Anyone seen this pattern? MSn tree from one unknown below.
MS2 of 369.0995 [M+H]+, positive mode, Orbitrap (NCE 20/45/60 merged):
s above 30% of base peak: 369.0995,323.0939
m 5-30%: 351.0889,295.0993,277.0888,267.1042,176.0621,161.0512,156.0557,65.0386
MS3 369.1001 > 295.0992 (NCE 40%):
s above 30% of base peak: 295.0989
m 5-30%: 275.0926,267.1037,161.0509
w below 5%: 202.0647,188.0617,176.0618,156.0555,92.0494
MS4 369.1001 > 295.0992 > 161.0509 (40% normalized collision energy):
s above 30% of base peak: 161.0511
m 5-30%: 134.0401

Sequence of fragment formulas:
C18H14FN4O4+ -(C2H2O3)-> C16H12FN4O+
Question: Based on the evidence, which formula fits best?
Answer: C18H13FN4O4
Question: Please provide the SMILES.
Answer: O=C(O)c1ccc(Nc2nc(Nc3cccc(C(=O)O)c3)ncc2F)cc1
